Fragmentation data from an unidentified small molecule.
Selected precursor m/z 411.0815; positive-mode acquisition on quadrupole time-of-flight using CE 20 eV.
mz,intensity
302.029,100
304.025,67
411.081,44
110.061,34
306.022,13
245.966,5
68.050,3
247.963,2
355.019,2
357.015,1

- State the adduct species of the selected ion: [M+H]+
- Which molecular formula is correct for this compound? C18H20Cl2N4OS
- Structure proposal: Cc1noc(C)c1CSc1nnc(-c2ccc(Cl)cc2Cl)n1CC(C)C
